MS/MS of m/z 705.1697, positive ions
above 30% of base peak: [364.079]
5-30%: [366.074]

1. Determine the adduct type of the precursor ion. [2M+Na]+
2. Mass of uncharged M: 341.0897
3. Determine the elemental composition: C16H17F2NO3S
4. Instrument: Bruker timsTOF Pro 2
5. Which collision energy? 20 eV
6. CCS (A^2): 243.6
